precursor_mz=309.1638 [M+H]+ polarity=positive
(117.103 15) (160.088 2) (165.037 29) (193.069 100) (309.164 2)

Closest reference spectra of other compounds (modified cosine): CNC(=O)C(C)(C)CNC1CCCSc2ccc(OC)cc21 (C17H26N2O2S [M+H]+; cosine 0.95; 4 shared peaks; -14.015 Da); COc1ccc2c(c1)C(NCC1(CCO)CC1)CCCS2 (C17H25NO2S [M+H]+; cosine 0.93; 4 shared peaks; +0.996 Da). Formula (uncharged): C16H24N2O2S. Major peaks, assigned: 193.069 C11H13OS+, 165.037 C9H9OS+, 117.103 C5H13N2O+. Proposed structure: CCN(C)C(=O)CNC1CCCSc2ccc(OC)cc21. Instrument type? Bruker timsTOF Pro 2. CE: 20 eV. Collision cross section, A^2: 175.5.
